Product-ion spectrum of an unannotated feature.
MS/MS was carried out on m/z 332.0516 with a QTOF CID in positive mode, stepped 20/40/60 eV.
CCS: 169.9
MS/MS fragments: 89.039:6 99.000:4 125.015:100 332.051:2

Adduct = [M+H]+
Formula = C17H14ClNO2S
Groups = benzene ring, aryl chloride
Smiles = O=S(Cc1ccc(Cl)cc1)Cc1cc(-c2ccccc2)on1
